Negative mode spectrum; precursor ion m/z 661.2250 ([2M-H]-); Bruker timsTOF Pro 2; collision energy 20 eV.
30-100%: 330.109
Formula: C16H17N3O5
Fragments: 330.109 C16H16N3O5-
Smiles: Cc1nc(C)c(C(=O)Nc2ccc(CC(=O)NCC(=O)O)cc2)o1
